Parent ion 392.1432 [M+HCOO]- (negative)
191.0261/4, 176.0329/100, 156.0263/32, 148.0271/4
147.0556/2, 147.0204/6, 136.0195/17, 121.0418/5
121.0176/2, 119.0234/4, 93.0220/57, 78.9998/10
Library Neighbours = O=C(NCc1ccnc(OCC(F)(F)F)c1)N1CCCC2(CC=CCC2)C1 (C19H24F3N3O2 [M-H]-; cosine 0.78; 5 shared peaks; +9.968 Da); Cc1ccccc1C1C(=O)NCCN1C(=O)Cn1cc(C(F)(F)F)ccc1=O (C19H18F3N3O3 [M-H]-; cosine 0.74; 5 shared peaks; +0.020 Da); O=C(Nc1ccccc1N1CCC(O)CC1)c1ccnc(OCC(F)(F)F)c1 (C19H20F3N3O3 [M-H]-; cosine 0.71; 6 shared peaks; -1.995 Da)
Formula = C15H20F3N3O3
Smiles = CCC1CN(C(=O)NCc2ccnc(OCC(F)(F)F)c2)CCO1
Instrument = Bruker timsTOF Pro 2
Collision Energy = 60 eV
Ccs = 192.0
